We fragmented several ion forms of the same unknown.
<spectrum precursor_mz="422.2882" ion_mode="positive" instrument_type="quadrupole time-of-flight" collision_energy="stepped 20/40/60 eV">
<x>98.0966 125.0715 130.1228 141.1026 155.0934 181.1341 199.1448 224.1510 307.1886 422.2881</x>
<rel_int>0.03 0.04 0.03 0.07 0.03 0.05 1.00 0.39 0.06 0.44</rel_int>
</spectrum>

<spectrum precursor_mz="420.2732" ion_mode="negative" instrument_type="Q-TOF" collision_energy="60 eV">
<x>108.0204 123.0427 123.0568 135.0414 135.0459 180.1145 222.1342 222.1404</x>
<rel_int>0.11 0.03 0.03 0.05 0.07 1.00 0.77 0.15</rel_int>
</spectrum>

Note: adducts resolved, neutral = 421.2809 from 422.2882 as [M+H]+; 421.2805 from 420.2732 as [M-H]-.
FORMULA	C20H35N7O3
FRAGMENTS	from the [M-H]- precursor, 222.1342 C10H16N5O-; 180.1145 C9H14N3O-; 123.0568 C6H7N2O-; 108.0204 C4H2N3O-
SMILES	C1CC(N(C)Cc2cc(=O)[nH]c(N)n2)CN1C(=O)NCCCN1CC(C)OC(C)C1
